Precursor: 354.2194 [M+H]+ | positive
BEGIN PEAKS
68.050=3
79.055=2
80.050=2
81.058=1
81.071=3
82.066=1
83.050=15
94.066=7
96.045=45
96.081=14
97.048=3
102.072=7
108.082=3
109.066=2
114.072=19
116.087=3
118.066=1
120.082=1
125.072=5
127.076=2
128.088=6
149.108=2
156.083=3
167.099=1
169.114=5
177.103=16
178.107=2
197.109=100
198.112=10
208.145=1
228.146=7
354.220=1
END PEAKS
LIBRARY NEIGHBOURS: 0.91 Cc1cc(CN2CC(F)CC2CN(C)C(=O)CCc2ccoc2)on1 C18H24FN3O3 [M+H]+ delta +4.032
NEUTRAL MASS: 353.2115
FORMULA: C18H28FN3O3
SMILES: N1(Cc2cc(C)no2)CC(F)CC1CN(C)C(=O)CCC1CCOC1
INSTRUMENT: Bruker timsTOF Pro 2
COLLISION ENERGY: 40 eV
CCS: 182.1
